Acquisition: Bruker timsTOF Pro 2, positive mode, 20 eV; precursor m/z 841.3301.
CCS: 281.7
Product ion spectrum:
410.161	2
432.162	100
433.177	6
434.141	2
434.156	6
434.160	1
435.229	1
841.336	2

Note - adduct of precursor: [2M+Na]+. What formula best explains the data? C24H27NO3S.
